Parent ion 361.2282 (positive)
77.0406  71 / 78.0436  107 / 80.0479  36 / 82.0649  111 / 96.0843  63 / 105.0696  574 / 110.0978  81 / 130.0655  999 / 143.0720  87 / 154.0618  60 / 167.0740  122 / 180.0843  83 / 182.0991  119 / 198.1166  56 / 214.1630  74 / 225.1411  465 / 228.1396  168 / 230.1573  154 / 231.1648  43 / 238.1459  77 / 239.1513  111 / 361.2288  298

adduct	[M+H]+
candidate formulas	C18H33ClF4 (+0.6 ppm), C24H28N2O (+2.1 ppm), C16H29F5N2O (+2.6 ppm), C18H33ClN2O3 (+8.2 ppm); 27 CHNOPSFCl formulas within 10 ppm
formula	C24H28N2O
fragments	230.1573 C15H20NO+; 225.1411 C15H17N2+; 182.0991 C13H12N+; 167.0740 C12H9N+; 143.0720 C10H9N+; 130.0655 C9H8N+; 105.0696 C8H9+; 82.0649 C5H8N+
rdbe	12
smiles	CC(c1ccccc1)C(O)CN1CCC(c2ccnc3ccccc23)CC1
instrument	Bruker timsTOF Pro 2
collision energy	40 eV
ccs	258.3
